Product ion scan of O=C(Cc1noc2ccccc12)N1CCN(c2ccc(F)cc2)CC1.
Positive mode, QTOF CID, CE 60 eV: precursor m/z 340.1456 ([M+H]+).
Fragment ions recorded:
BIG PEAKS [>30%]: 77.0391, 104.0498, 132.0447, 136.0562, 138.0716
MID-SIZE PEAKS [5-30%]: 102.0343, 105.0339, 109.0453
Ion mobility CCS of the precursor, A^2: 175.9
